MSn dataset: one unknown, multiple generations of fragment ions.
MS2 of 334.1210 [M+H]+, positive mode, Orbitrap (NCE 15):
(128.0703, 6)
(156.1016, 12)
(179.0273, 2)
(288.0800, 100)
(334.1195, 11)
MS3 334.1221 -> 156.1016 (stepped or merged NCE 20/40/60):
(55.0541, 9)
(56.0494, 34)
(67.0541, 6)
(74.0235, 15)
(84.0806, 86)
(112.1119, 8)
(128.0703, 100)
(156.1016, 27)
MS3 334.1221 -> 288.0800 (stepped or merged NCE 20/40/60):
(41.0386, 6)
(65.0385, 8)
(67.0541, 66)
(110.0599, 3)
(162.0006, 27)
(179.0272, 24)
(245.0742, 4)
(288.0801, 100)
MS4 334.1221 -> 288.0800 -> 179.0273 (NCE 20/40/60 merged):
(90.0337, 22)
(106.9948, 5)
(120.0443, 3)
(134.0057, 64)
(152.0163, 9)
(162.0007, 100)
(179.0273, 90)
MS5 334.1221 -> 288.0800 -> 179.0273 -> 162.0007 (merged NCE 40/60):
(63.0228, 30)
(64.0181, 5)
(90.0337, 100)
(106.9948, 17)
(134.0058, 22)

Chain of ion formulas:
C16H20N3O3S+ -(C8H6N2OS)-> C8H14NO2+
C16H20N3O3S+ -(C2H6O)-> C14H14N3O2S+ -(C6H7NO)-> C8H7N2OS+ -(H3N)-> C8H4NOS+
{"formula": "C16H19N3O3S", "smiles": "CCOC(=O)N1CCC(n2c(=S)[nH]c3ccccc3c2=O)CC1"}
